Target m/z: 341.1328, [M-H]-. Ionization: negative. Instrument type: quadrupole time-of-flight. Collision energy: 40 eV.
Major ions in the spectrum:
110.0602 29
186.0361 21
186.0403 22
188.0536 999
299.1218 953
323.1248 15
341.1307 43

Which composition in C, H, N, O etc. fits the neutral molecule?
C19H22N2O2S
Suggested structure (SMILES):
CC(=O)N1CCC(C(=O)Nc2cccc(-c3sccc3C)c2)CC1
